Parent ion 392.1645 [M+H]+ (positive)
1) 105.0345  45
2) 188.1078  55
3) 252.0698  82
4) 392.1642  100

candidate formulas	C19H25N3O4S (+1.7 ppm), C16H24ClF2N5O2 (-3.7 ppm), C13H28Cl2FN5O3 (+4.9 ppm); 106 CHNOPSFCl formulas within 10 ppm
formula	C19H25N3O4S
fragments	252.0698 C12H14NO3S+, 188.1078 C12H14NO+, 105.0345 C7H5O+
smiles	CC(C)c1cc(CNS(=O)(=O)C2CCCN(C(=O)c3ccccc3)C2)on1
instrument	Bruker timsTOF Pro 2
collision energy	20 eV
ccs	185.8
